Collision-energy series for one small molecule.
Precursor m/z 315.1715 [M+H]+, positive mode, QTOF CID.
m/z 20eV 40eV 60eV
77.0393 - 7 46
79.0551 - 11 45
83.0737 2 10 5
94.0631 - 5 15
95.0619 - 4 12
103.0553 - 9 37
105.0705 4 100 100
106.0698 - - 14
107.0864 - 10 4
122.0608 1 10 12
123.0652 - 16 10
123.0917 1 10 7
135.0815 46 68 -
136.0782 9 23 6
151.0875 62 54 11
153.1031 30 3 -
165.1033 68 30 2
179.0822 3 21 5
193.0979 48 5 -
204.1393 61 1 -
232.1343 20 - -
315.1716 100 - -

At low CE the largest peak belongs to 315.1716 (C18H23N2O3+); by high CE, 105.0705 (C8H9+) is largest.
Question: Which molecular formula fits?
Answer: C18H22N2O3
Question: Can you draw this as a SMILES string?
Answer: Cc1ccc(OCC(=O)N2CCCC2c2cc(C)on2)c(C)c1
